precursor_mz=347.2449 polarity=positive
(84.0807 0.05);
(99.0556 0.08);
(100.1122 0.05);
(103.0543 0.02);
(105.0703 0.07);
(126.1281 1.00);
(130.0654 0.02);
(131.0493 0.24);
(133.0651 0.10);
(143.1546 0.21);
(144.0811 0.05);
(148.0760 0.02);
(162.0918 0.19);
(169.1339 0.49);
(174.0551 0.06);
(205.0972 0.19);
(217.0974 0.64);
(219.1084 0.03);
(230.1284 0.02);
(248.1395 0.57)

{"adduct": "[M+H]+", "formula": "C19H30N4O2", "fragments": "248.1395 C13H18N3O2+, 217.0974 C12H13N2O2+, 205.0972 C11H13N2O2+, 169.1339 C9H17N2O+, 162.0918 C10H12NO+, 143.1546 C8H19N2+, 131.0493 C9H7O+, 126.1281 C8H16N+", "name": "N-methyl-3-[2-({[2-(4-methylpiperidin-1-yl)ethyl]carbamoyl}amino)ethyl]benzamide", "smiles": "CNC(=O)c1cccc(CCNC(=O)NCCN2CCC(C)CC2)c1", "instrument": "Bruker timsTOF Pro 2", "collision_energy": "40 eV", "ccs": "182.0"}
